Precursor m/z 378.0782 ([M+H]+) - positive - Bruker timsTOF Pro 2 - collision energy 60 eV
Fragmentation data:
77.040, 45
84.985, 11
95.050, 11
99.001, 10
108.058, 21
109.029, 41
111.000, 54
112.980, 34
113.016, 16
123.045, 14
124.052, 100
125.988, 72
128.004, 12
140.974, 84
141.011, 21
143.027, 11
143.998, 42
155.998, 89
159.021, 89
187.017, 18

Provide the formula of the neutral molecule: C15H20ClNO6S. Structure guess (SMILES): N1(S(=O)(=O)c2cc(Cl)c(OC)cc2OC)CCCC(CC(=O)O)C1. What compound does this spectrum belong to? 2-[1-(5-chloro-2,4-dimethoxybenzenesulfonyl)piperidin-3-yl]acetic acid.
